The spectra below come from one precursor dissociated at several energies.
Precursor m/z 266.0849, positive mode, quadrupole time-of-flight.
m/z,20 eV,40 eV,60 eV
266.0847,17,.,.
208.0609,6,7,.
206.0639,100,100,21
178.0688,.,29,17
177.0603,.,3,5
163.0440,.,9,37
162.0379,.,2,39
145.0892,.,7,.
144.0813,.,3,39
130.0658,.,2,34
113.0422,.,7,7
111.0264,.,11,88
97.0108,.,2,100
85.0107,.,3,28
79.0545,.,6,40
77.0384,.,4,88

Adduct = [M+H]+
Fragments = 206.0639 C11H12NOS+; 178.0688 C10H12NS+; 162.0379 C9H8NS+
Formula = C13H15NO3S
Smiles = COC(=O)C(C)(C)c1nc(-c2ccco2)sc1C
